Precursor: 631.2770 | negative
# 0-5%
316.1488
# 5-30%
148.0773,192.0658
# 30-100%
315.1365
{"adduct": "[2M-H]-", "neutral_mass": "316.1423", "formula": "C17H20N2O4", "groups": "carboxylic acid, amide, benzene ring", "smiles": "Cc1noc(C)c1C(C)NC(=O)CCc1ccc(C(=O)O)cc1", "instrument": "Bruker timsTOF Pro 2", "collision_energy": "stepped 20/40/60 eV", "ccs": "249.1"}
